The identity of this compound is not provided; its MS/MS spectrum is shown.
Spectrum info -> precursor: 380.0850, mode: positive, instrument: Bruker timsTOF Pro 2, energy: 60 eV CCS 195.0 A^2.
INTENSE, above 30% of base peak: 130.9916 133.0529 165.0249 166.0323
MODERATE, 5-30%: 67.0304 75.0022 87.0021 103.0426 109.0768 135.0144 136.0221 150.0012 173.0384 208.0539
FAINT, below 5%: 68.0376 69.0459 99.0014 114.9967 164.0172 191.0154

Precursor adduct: [M+H]+
Fragment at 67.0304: C3H3N2+
Which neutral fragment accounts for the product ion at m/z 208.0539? C6H8N2O2S
Which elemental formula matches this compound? C15H17N5O3S2
What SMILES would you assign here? O=S(=O)(Nc1nc(-c2cccc(OC)c2)ns1)c1cn(C(C)C)cn1
Which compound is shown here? N-[3-(3-methoxyphenyl)-1,2,4-thiadiazol-5-yl]-1-(propan-2-yl)-1H-imidazole-4-sulfonamide
